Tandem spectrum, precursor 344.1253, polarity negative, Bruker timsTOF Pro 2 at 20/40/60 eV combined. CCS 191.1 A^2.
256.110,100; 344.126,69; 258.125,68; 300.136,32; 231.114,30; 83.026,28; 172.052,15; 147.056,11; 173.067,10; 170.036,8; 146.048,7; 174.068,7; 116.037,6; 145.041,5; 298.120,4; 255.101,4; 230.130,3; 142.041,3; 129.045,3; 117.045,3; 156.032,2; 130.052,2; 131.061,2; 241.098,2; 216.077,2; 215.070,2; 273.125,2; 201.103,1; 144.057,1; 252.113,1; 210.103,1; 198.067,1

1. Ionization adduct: [M-H]-
2. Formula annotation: C17H19N3O5
3. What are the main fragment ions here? 300.136 C16H18N3O3-, 258.125 C14H16N3O2-, 256.110 C14H14N3O2-
4. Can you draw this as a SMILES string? Cc1nc(-c2cccc(C(=O)N(CC(=O)O)C3CCOCC3)c2)no1
5. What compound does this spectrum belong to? 2-{1-[3-(5-methyl-1,2,4-oxadiazol-3-yl)phenyl]-N-(oxan-4-yl)formamido}acetic acid
